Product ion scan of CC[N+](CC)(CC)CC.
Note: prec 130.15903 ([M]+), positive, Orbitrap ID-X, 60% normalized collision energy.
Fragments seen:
```text
44.04945|2
58.06504|12
72.08064|2
86.09628|100
100.11201|4
```
